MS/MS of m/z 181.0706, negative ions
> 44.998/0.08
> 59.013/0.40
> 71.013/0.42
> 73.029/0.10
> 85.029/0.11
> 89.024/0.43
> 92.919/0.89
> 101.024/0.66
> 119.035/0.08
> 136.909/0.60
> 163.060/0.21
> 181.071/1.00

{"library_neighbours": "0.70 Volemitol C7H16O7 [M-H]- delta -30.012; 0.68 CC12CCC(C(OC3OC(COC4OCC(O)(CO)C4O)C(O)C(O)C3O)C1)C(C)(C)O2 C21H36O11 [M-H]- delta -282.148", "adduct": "[M-H]-", "formula": "C6H14O6", "fragments": "163.060 C6H11O5-; 119.035 C4H7O4-; 101.024 C4H5O3-; 89.024 C3H5O3-; 85.029 C4H5O2-; 73.029 C3H5O2-; 71.013 C3H3O2-; 59.013 C2H3O2-", "smiles": "OCC(O)C(O)C(O)C(O)CO", "reported_from": "Theonella swinhoei, Aronia melanocarpa and others", "instrument": "Orbitrap ID-X", "collision_energy": "20% (normalized)"}
